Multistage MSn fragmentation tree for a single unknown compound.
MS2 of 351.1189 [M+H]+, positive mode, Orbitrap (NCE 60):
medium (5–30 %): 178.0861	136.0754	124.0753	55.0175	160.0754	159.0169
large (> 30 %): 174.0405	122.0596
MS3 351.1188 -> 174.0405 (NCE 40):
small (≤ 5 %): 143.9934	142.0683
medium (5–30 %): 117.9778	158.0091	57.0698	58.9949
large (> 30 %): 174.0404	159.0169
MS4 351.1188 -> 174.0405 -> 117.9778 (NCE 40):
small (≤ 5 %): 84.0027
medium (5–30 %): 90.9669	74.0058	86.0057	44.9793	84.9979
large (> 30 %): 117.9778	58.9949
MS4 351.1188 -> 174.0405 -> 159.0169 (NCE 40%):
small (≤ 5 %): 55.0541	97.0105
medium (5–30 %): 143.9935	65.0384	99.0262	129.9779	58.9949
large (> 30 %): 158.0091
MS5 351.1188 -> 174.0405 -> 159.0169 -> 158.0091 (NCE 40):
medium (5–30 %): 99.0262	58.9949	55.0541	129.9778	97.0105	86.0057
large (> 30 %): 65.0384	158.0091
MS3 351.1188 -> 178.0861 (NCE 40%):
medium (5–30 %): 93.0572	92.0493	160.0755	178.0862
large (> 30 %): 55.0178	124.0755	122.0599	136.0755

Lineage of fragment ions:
C17H23N2O2S2+ -(C10H11NO2)-> C7H12NS2+ -(C4H8)-> C3H4NS2+
C17H23N2O2S2+ -(C10H11NO2)-> C7H12NS2+ -(CH3)-> C6H9NS2+ -(H)-> C6H8NS2+
C17H23N2O2S2+ -(C7H11NS2)-> C10H12NO2+
FORMULA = C17H22N2O2S2
SMILES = COc1ccc(NC(=O)CCSc2nc(C(C)(C)C)cs2)cc1
